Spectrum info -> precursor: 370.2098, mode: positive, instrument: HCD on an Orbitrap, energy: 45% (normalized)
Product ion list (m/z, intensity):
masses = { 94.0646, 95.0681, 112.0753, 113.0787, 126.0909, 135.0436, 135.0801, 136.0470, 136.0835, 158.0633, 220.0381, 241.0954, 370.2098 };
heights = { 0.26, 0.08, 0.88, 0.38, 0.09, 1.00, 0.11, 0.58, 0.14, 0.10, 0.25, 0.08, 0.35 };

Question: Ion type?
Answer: [M+Na]+
Question: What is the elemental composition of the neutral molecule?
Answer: C19H29N3O3
Question: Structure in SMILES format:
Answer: CCN(CC)C(=O)CN1CCCN(C(=O)c2ccccc2OC)CC1
